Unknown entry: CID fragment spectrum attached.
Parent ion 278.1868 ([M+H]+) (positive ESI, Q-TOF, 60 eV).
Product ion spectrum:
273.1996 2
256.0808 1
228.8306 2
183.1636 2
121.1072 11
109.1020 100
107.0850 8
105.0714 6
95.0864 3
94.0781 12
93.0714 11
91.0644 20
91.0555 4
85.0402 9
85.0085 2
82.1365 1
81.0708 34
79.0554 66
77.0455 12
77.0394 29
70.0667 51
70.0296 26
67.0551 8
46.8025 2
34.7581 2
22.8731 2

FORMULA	C15H23N3O2
SMILES	C1C(=O)N(C2CC2)CN1C(=O)NC1CC12CCCCC2
